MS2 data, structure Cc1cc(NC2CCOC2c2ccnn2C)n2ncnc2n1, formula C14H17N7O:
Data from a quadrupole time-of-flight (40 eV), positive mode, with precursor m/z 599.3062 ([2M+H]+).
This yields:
strong (>30%): 300.1565 [C14H18N7O+]
weak (<5%): 150.0776 [C6H8N5+] 270.1469 [C13H16N7+]
CCS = 258.4
